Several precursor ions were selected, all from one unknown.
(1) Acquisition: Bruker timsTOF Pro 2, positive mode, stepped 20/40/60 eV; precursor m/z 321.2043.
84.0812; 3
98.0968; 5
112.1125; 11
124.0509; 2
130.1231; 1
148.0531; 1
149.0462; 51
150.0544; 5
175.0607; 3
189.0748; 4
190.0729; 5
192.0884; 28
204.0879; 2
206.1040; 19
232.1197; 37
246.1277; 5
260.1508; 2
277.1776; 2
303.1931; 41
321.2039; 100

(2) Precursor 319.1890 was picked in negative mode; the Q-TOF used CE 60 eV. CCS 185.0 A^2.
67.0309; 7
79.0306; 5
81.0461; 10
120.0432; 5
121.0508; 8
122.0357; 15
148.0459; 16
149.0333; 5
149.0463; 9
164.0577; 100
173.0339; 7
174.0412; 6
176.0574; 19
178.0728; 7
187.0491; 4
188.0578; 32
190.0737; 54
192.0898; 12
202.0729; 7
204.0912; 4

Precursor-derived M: 320.1970 from 321.2043 as [M+H]+; 320.1963 from 319.1890 as [M-H]-.
Molecular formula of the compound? C15H24N6O2
Product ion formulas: from the [M+H]+ precursor, 303.1931 C15H23N6O+, 232.1197 C11H14N5O+, 206.1040 C9H12N5O+, 192.0884 C8H10N5O+, 149.0462 C6H5N4O+
SMILES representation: CC1CN(CC(C)(C)O)CCN1c1nc2c(cnn2C)c(=O)[nH]1
